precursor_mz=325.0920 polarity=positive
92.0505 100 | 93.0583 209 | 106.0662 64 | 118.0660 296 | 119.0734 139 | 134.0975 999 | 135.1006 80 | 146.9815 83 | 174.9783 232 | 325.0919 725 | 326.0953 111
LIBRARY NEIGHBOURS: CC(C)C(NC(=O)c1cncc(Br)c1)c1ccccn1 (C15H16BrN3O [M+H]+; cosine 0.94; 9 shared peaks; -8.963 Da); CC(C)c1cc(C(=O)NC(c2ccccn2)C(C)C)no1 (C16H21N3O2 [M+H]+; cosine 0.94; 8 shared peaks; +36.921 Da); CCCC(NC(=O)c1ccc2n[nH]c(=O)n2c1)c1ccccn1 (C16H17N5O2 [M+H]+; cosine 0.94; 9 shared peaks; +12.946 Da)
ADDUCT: [M+H]+
CANDIDATE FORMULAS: C16H15ClF2N2O (+1.9 ppm), C9H17N4O7P (+3.8 ppm), C17H8N8 (-7.6 ppm), C10H20Cl2F2N2O3 (+8.7 ppm), C11H17F5O3S (+8.8 ppm); 74 CHNOPSFCl formulas within 10 ppm
FORMULA: C16H15ClF2N2O
FRAGMENTS: 174.9783 C7H2ClF2O+, 146.9815 C6H2ClF2+, 119.0734 C8H9N+
SMILES: CC(C)C(NC(=O)c1cc(F)c(F)cc1Cl)c1ccccn1
INSTRUMENT: Bruker timsTOF Pro 2
COLLISION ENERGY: stepped 20/40/60 eV
CCS: 169.7
